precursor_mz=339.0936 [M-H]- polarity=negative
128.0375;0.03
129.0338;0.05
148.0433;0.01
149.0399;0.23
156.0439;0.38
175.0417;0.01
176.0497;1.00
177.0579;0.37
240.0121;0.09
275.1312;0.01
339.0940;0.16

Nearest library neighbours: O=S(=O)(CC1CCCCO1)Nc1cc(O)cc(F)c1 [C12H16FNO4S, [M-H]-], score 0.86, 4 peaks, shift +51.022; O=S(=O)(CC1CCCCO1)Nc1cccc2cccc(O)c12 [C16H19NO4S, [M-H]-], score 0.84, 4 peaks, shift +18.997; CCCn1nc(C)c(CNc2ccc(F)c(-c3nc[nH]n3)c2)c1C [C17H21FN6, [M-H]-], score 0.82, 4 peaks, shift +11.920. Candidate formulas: C14H17FN4O3S (+1.0 ppm), C24H17Cl (-2.9 ppm), C15H26Cl2O2S (-6.4 ppm), C8H17ClF4N6O2 (-8.5 ppm); 89 CHNOPSFCl formulas within 10 ppm. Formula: C14H17FN4O3S. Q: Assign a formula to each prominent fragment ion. 177.0579 C8H6FN4-. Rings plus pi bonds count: 8. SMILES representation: O=S(=O)(CC1CCCCO1)Nc1ccc(F)c(-c2nc[nH]n2)c1. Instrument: Bruker timsTOF Pro 2. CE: 40 eV. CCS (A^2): 178.1.
